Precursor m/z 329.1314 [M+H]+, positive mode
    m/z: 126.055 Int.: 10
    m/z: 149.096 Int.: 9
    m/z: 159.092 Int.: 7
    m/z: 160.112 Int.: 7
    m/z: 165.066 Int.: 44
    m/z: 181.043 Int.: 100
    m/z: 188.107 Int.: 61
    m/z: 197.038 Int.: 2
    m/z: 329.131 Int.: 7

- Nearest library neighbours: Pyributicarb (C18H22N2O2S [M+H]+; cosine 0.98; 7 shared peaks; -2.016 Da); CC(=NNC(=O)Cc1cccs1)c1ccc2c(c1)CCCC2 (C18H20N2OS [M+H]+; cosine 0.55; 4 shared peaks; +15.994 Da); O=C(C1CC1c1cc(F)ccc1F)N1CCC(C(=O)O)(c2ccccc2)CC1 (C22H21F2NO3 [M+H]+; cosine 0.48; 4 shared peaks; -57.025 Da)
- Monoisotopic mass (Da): 328.1245
- Identify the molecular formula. C18H20N2O2S
- What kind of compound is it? Benzenoids > Tetralins
- Groups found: methoxy; benzene ring; pyridine
- Name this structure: Liranaftate
- Suggested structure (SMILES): COc1cccc(N(C)C(=S)Oc2ccc3c(c2)CCCC3)n1
- Which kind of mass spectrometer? Orbitrap ID-X
- CE: NCE 20%
